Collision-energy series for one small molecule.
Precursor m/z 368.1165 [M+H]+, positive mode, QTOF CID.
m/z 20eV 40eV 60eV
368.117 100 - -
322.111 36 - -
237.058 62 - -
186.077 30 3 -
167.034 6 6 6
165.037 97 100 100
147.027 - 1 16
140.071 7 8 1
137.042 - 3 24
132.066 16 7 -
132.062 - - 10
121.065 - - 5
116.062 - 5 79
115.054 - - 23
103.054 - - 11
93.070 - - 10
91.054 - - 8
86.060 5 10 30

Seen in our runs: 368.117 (C17H22NO6S+) tops the low-energy scan, 165.037 (C9H9OS+) tops the high-energy scan.
Determine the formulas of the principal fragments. 322.111 C16H20NO4S+; 237.058 C12H13O3S+; 186.077 C8H12NO4+; 165.037 C9H9OS+; 147.027 C9H7S+; 137.042 C8H9S+; 132.066 C5H10NO3+; 116.062 C9H8+. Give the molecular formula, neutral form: C17H21NO6S. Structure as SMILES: O=C(O)C1CN(C(=O)CCS(=O)(=O)c2ccc3c(c2)CCC3)CCO1. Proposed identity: 4-[3-(2,3-dihydro-1H-indene-5-sulfonyl)propanoyl]morpholine-2-carboxylic acid.
